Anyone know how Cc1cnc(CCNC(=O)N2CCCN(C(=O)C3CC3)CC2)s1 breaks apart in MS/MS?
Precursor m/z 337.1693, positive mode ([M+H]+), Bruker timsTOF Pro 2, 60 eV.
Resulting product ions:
         M/Z    Rel. Int.          Ion
     69.0340            6       C4H5O+
     73.0111           39
    101.1081           20     C5H13N2+
    113.0302           21      C5H7NS+
    126.0381          100      C6H8NS+
    127.0880            4    C6H11N2O+
    128.0338            6
    169.0440           18    C7H9N2OS+
CCS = 172.8
